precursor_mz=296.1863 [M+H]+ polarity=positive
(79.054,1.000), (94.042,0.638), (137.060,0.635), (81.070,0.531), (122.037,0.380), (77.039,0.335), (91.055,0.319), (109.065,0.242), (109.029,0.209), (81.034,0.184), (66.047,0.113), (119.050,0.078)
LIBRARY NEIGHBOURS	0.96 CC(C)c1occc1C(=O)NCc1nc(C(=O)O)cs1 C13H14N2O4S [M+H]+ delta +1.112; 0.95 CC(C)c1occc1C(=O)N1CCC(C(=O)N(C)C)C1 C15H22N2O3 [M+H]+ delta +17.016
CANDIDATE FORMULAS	C16H25NO4 (+2.3 ppm), C14H27F2NOS (+3.0 ppm), C11H26ClN5O2 (+5.2 ppm), C10H26N5O3P (+5.7 ppm); 13 CHNOPSFCl formulas within 10 ppm
FORMULA	C16H25NO4
FRAGMENTS	137.060 C8H9O2+; 122.037 C7H6O2+; 109.065 C7H9O+; 94.042 C6H6O+; 91.055 C7H7+; 81.070 C6H9+; 79.054 C6H7+; 77.039 C6H5+
SMILES	COCC1CN(C(=O)c2ccoc2C(C)C)CC(C)(C)O1
NAME	6-(methoxymethyl)-2,2-dimethyl-4-[2-(propan-2-yl)furan-3-carbonyl]morpholine
INSTRUMENT	Bruker timsTOF Pro 2
COLLISION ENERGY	60 eV
CCS	169.3
